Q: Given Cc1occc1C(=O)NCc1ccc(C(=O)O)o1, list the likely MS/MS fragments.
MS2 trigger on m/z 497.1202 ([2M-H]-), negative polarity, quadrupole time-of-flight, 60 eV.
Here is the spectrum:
strong (>30%): 96.0446 124.0397 148.0759 176.0708 204.0667
medium (5-30%): 104.0491 158.0611 160.0772 161.0483
